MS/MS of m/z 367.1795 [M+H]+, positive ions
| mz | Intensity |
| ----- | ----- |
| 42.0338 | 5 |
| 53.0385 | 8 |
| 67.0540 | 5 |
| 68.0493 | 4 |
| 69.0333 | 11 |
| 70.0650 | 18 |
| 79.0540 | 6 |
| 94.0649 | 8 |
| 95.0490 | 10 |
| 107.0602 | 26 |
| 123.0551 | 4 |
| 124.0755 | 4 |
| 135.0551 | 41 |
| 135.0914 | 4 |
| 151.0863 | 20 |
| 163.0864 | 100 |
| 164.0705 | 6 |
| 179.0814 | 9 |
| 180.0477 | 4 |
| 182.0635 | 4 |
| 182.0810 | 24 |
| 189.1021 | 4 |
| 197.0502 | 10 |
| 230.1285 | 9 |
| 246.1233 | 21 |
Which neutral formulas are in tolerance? C15H28F2N4S2 (-0.3 ppm), C17H26N4O3S (-0.9 ppm), C10H26N10OS2 (-2.8 ppm); 28 CHNOPSFCl formulas within 5 ppm. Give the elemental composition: C17H26N4O3S. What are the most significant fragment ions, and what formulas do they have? 230.1285 C13H16N3O+; 70.0650 C4H8N+; 53.0385 C4H5+. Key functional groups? sulfonamide. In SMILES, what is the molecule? CCn1c(C)c(-c2nc(C3CC3)no2)c(S(=O)(=O)NCC(C)C)c1C. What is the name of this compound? 4-(3-CYCLOPROPYL-1,2,4-OXADIAZOL-5-YL)-1-ETHYL-2,5-DIMETHYL-N-(2-METHYLPROPYL)-1H-PYRROLE-3-SULFONAMIDE. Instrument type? Orbitrap ID-X. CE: NCE 60.
